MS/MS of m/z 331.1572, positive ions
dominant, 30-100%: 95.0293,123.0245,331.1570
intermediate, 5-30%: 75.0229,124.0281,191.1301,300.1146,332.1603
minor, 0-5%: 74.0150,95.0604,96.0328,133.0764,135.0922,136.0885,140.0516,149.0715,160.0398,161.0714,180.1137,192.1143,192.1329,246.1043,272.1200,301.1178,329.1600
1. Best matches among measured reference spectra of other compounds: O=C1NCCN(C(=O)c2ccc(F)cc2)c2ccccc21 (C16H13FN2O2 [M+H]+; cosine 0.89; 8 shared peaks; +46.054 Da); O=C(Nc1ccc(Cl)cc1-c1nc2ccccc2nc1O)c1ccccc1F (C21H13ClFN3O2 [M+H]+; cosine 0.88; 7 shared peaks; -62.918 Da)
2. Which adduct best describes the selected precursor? [M+H]+
3. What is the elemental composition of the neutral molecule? C17H19FN4O2
4. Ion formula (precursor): C17H20FN4O2+
5. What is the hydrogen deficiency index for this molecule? 10
6. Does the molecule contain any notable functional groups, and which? amide, benzene ring, pyrrolidine, pyrazole, aryl fluoride
7. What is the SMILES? CNC(=O)C1CN(C(=O)c2ccccc2F)CC1c1cnn(C)c1
8. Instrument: Bruker timsTOF Pro 2
9. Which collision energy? stepped 20/40/60 eV
10. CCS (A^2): 176.4
